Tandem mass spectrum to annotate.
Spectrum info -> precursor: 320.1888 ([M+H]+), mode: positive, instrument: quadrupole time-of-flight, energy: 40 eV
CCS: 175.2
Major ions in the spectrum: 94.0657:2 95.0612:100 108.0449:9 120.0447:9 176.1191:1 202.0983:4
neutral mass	319.1808
fragments	202.0983 C11H12N3O+, 120.0447 C7H6NO+, 108.0449 C6H6NO+
formula	C16H22FN5O
groups	amide, tertiary amine, pyrrolidine, pyrazole
smiles	Cc1[nH]ccc1C(=O)NCC1CC(F)CN1Cc1cnn(C)c1
